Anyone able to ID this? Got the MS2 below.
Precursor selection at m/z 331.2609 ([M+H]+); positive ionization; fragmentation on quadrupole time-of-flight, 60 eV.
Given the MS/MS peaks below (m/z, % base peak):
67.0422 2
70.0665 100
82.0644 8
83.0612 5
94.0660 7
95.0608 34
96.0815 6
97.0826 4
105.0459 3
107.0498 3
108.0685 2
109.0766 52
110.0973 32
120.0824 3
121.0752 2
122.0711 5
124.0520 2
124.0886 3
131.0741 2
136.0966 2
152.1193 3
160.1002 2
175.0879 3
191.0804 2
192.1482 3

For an [M+H]+ ion, the uncharged species has mass 331.2609 - 1.0073 = 330.2536 Da.
Within 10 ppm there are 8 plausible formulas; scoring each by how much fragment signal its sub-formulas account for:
C18H30N6 +1.3 ppm, 95%
C15H31FN6O -2.2 ppm, 90%
C17H34N2O4 +5.3 ppm, 58%
C15H34N6S -8.9 ppm, 89%
C18H35FN2S +9.5 ppm, 86%
Chosen: C18H30N6. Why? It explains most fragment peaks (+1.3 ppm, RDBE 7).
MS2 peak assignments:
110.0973 C7H12N+, loss of C11H19N5
109.0766 C6H9N2+, loss of C12H22N4
96.0815 C6H10N+, loss of C12H21N5
95.0608 C5H7N2+, loss of C13H24N4
94.0660 C6H8N+, loss of C12H23N5
82.0644 C5H8N+, loss of C13H23N5
70.0665 C4H8N+, loss of C14H23N5
Pieces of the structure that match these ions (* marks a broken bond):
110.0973 *CC1CCCN(C)C1*
109.0766 *CCn1cc(C)cn1
96.0815 *C1CCCN(C)C1*
95.0608 *Cn1cc(C)cn1
The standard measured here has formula C18H30N6 and structure Cc1cnn(CCN(C)CC2CCCN(C)C2c2ccnn2C)c1.
